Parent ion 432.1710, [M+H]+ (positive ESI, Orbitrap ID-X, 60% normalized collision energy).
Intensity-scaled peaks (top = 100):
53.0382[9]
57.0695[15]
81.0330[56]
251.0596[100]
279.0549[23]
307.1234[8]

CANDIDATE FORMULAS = C20H25N5O4S (+2.3 ppm), C17H24ClF2N7O2 (-2.5 ppm), C18H28ClFN5O2P (-3.7 ppm), C14H26N9O3PS (+4.7 ppm), C13H19F6N9O (+4.7 ppm); 82 CHNOPSFCl formulas within 5 ppm
FORMULA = C20H25N5O4S
FRAGMENTS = 307.1234 C14H19N4O2S+, 279.0549 C11H11N4O3S+, 251.0596 C10H11N4O2S+, 81.0330 C5H5O+, 57.0695 C4H9+, 53.0382 C4H5+
DIAGNOSTIC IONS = 57.0695 = butyl cation
SMILES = Cn1c(=O)c2c(SCC(=O)NCc3ccco3)nc(CC(C)(C)C)nc2n(C)c1=O
